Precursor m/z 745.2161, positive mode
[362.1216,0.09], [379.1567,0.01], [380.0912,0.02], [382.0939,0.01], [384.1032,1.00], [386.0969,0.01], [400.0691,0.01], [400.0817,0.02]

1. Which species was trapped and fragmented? [2M+Na]+
2. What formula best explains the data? C19H17F2NO4
3. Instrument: Bruker timsTOF Pro 2
4. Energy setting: 20 eV
5. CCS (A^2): 256.1
